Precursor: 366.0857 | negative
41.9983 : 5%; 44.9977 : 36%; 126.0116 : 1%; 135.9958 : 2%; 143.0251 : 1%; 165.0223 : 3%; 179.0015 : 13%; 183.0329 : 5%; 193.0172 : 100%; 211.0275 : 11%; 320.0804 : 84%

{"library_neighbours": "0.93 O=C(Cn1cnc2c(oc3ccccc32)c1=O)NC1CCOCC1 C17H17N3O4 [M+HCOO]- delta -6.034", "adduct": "[M+HCOO]-", "candidate_formulas": "C15H16ClN3O3 (-1.6 ppm), C14H8FN9 (-3.7 ppm), C12H16FNO8 (+4.7 ppm); 32 CHNOPSFCl formulas within 5 ppm", "formula": "C15H16ClN3O3", "precursor_ion": "C16H17ClN3O5-", "diagnostic_ions": "41.9983 = cyanate", "rdbe": "9", "groups": "amide, benzene ring, pyrimidine, aryl chloride", "smiles": "c1cc(Cl)cc2ncn(CC(=O)NCC3CCCO3)c(=O)c12", "instrument": "Orbitrap ID-X, MSn scans merged into one pseudo-MS2", "collision_energy": "merged NCE 15/20/40/60"}
